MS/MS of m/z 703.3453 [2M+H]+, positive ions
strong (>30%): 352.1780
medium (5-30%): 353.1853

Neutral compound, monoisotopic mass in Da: 351.1695. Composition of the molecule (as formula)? C19H21N5O2. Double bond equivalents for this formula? 12. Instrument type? Bruker timsTOF Pro 2. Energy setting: 20 eV. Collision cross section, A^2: 264.9.
